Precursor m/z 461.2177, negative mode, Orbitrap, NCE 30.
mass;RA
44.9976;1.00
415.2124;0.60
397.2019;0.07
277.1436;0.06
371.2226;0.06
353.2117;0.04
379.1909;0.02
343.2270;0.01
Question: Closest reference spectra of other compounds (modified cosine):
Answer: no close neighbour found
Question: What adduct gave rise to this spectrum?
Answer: [M+HCOO]-
Question: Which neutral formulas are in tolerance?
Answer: C18H25FN10O (-0.4 ppm), C24H32O6 (-0.9 ppm), C17H35ClF2N4OS (+1.6 ppm), C19H35F3O4S (-3.2 ppm); 49 CHNOPSFCl formulas within 5 ppm
Question: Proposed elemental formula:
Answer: C24H32O6
Question: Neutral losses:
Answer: CH2O2 (formic acid from the adduct) to 415.2124
Question: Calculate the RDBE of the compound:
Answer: 9
Question: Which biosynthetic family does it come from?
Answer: Terpenoids / Steroids
Question: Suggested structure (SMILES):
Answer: CC12CCC(O)CC1CCC1C2C(=O)C(O)C2(C)C(c3ccc(=O)oc3)CCC12O
Question: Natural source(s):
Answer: Bufo gargarizans, Bufo bufo
